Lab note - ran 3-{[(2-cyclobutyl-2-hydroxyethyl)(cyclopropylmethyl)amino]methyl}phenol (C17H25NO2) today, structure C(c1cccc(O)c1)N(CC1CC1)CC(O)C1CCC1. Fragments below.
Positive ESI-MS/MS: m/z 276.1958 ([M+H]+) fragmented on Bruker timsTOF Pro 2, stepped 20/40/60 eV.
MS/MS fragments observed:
m/z 77.039 , 27.3 / 79.055 , 8.4 / 81.071 , 2.6 / 91.055 , 2.4 / 105.071 , 2.0 / 107.050 , 100.0 / 133.065 , 2.2 / 136.076 , 3.9 / 161.096 , 9.3 / 190.123 , 6.6 / 204.139 , 7.3 / 222.149 , 9.5 / 258.186 , 9.0 / 276.196 , 89.9
